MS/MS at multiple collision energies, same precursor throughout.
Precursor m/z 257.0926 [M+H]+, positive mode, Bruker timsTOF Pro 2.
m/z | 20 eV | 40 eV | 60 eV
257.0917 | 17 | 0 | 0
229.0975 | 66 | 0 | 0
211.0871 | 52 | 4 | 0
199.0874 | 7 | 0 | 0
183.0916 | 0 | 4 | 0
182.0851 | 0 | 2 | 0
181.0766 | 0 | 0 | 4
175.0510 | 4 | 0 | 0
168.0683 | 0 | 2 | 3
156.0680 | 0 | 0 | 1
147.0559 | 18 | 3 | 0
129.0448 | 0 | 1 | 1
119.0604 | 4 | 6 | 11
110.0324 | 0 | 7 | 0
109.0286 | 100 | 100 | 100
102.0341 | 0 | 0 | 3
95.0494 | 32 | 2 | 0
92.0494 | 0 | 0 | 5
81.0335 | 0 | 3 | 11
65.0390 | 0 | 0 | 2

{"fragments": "229.0975 C13H13N2O2+; 211.0871 C13H11N2O+; 147.0559 C8H7N2O+; 119.0604 C7H7N2+; 109.0286 C6H5O2+; 81.0335 C5H5O+", "formula": "C14H12N2O3", "smiles": "Cc1ccoc1C(=O)N1CC(=O)Nc2ccccc21", "name": "4-(3-methylfuran-2-carbonyl)-1,2,3,4-tetrahydroquinoxalin-2-one"}
